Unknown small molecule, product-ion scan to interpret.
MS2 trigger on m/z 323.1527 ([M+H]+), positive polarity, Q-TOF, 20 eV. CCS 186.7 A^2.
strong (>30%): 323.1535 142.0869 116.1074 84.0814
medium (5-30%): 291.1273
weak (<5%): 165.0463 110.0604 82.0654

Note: [M+H]+ assumed; M = 323.1527 - 1.0073 = 322.1454 Da.
Considering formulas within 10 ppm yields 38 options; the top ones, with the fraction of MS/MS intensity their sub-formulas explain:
C12H20F2N4O4 +0.5 ppm, 99%
C17H23ClN2O2 +1.9 ppm, 99%
C16H23N2O3P +2.5 ppm, 99%
C15H19FN4O3 +4.1 ppm, 98%
Fragment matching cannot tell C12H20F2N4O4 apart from C17H23ClN2O2; the correct formula is C17H23ClN2O2 (+1.9 ppm, RDBE 7).
Going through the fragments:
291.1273 C16H20ClN2O+, loss of methanol (CH4O)
142.0869 C7H12NO2+, loss of C10H12ClN
116.1074 C6H14NO+, loss of C11H10ClNO
84.0814 C5H10N+, loss of C12H14ClNO2; tetrahydropyridinium (piperidine type)
Fragmentation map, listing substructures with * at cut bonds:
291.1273 *C1CCN(C(=O)NC2CC(c3cccc(Cl)c3)C2)CC1
142.0869 *C(=O)N1CCC(OC)CC1
116.1074 *N1CCC(OC)CC1
84.0814 *C1CCN(*)CC1
What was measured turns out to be c1ccc(C2CC(NC(=O)N3CCC(OC)CC3)C2)cc1Cl, i.e. C17H23ClN2O2.
